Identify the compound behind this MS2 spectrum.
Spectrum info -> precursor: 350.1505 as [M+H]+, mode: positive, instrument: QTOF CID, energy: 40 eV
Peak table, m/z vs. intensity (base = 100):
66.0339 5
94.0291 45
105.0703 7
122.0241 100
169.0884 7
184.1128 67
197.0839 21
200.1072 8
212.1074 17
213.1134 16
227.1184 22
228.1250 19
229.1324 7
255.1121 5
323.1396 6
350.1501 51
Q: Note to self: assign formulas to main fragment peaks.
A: 184.1128 C13H14N+, 122.0241 C6H4NO2+, 94.0291 C5H4NO+
Q: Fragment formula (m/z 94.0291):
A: C5H4NO+
Q: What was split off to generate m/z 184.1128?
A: C7H6N2O3
Q: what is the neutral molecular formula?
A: C20H19N3O3
Q: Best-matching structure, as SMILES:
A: c1cc(Oc2cc(CNC(=O)c3cc[nH]c(=O)c3)ccn2)cc(C)c1C
Q: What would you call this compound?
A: N-{[2-(3,4-dimethylphenoxy)pyridin-4-yl]methyl}-2-oxo-1,2-dihydropyridine-4-carboxamide
